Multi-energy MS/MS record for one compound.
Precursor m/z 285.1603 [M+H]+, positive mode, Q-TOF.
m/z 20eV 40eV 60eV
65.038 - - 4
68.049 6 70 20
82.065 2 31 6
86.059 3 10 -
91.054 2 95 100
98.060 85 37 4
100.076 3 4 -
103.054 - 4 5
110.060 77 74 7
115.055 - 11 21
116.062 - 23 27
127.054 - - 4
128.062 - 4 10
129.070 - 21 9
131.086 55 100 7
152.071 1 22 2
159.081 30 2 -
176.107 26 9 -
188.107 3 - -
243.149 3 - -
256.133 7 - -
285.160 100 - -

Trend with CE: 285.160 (C17H21N2O2+) dominant early, 91.054 (C7H7+) dominant late.
formula	C17H20N2O2
smiles	Cc1noc(C)c1CNC(=O)C1CC(c2ccccc2)C1
name	N-[(3,5-dimethyl-1,2-oxazol-4-yl)methyl]-3-phenylcyclobutane-1-carboxamide
